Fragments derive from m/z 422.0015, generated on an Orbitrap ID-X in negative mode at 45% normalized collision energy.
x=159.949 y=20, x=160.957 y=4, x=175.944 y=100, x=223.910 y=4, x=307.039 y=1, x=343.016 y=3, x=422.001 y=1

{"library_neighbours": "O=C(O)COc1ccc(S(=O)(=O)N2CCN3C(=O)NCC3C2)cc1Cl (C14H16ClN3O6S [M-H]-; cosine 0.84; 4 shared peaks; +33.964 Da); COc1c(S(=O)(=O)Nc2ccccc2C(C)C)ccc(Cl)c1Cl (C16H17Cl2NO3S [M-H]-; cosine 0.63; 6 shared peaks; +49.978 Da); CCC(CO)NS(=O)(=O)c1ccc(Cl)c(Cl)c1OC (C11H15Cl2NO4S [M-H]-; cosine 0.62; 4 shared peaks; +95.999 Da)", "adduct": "[M-H]-", "formula": "C19H15Cl2NO4S", "precursor_ion": "C19H14Cl2NO4S-", "fragments": "223.910 C6H2Cl2O3S-; 160.957 C6H3Cl2O-", "smiles": "COc1ccc(-c2ccccc2)cc1NS(=O)(=O)c1cc(Cl)cc(Cl)c1O"}
